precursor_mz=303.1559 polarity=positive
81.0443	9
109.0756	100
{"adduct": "[M+H]+", "candidate_formulas": "C10H23FN2O7 (-1.0 ppm), C19H20F2O (+1.3 ppm), C14H18N6O2 (-1.7 ppm), C13H22N2O6 (+2.8 ppm), C7H23FN8S2 (+5.0 ppm); 14 CHNOPSFCl formulas within 5 ppm", "formula": "C14H18N6O2", "precursor_ion": "C14H19N6O2+", "fragments": "109.0756 C6H9N2+; 81.0443 C4H5N2+", "smiles": "CCn1nccc1CN(CCO)c1ncnc2onc(C)c12", "instrument": "Orbitrap ID-X", "collision_energy": "NCE 30%"}
